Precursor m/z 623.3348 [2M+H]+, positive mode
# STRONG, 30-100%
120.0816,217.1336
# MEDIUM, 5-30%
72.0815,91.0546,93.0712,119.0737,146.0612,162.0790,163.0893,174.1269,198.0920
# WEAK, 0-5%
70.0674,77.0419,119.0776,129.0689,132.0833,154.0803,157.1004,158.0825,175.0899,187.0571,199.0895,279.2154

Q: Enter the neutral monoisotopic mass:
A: 311.1634
Q: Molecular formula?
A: C18H21N3O2
Q: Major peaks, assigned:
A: 146.0612 C9H8NO+, 120.0816 C8H10N+, 72.0815 C4H10N+
Q: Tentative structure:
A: O=C(NCc1ccc(Cn2ccccc2=O)cc1)NCC1CC1
Q: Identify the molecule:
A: 3-(cyclopropylmethyl)-1-({4-[(2-oxo-1,2-dihydropyridin-1-yl)methyl]phenyl}methyl)urea
Q: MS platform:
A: Bruker timsTOF Pro 2
Q: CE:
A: 60 eV
Q: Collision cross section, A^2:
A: 237.5
